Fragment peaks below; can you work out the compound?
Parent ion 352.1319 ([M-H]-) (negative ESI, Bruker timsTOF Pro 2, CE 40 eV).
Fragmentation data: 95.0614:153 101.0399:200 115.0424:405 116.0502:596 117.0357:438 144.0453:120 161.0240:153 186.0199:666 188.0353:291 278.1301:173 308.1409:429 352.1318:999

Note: [M-H]- assumed; M = 352.1319 + 1.0073 = 353.1392 Da.
Exam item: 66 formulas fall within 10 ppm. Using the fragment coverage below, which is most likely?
C16H20FN3O5 +1.4 ppm, 100%
C12H19N9O2S +2.6 ppm, 100%
C19H19N3O4 +4.6 ppm, 100%
C16H23N3O4S -5.0 ppm, 100%
C14H17F2N7O2 -5.7 ppm, 100%
Rather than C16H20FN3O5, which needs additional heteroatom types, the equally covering C19H19N3O4 is selected (+4.6 ppm, RDBE 12).
Explaining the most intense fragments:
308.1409 C18H18N3O2-, loss of CO2
278.1301 C17H16N3O-, loss of C2H2O3
188.0353 C10H6NO3-, loss of C9H12N2O
186.0199 C10H4NO3-, loss of C9H14N2O
117.0357 C8H5O-, loss of C11H13N3O3
116.0502 C8H6N-, loss of C11H12N2O4
115.0424 C8H5N-, loss of C11H13N2O4
101.0399 C8H5-, loss of C11H13N3O4
95.0614 C5H7N2-, loss of C14H11NO4
The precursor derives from N-[(2R,3S)-2-(1,3-dimethyl-1H-pyrazol-4-yl)oxolan-3-yl]-1-oxo-1H-isochromene-4-carboxamide (C19H19N3O4), SMILES Cc1nn(C)cc1C1OCCC1NC(=O)c1coc(=O)c2ccccc12.
